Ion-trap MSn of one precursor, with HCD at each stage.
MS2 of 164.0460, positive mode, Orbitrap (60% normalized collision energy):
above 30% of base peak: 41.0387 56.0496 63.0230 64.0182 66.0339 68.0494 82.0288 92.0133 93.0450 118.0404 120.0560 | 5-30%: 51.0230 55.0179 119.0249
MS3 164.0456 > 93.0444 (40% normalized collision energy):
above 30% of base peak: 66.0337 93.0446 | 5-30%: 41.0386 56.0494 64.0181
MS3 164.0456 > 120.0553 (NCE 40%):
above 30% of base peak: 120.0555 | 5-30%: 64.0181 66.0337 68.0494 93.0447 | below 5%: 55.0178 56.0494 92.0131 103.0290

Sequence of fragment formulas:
C7H6N3O2+ -(CO2)-> C6H6N3+
Adduct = [M+H]+
Formula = C7H5N3O2
Smiles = O=C(O)c1ccc2cncnn12
Name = pyrrolo[2,1-f][1,2,4]triazine-7-carboxylic acid
